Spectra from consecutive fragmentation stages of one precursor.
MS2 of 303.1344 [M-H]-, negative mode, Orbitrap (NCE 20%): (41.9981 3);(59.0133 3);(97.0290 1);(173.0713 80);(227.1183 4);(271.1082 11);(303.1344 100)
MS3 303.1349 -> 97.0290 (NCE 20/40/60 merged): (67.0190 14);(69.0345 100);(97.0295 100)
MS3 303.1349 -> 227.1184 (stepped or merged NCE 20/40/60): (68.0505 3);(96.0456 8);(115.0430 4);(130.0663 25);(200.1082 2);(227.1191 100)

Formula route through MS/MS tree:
C16H19N2O4- -(C11H14N2O2)-> C5H5O2-
C16H19N2O4- -(C2H4O3)-> C14H15N2O-
So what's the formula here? C16H20N2O4
SMILES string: COCC(C)(CC(=O)O)NC(=O)c1cccc2c1ccn2C
